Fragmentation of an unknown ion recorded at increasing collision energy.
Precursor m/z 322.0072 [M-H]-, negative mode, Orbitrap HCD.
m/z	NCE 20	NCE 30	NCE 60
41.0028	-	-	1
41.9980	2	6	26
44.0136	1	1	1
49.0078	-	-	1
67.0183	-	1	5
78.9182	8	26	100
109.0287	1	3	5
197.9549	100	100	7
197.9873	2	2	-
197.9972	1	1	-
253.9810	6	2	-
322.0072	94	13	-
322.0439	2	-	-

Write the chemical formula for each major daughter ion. 197.9549 C7H5BrNO-, 41.9980 CNO-. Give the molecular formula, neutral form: C14H14BrNO3. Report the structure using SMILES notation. O=C(NCCC(O)c1ccoc1)c1cccc(Br)c1.
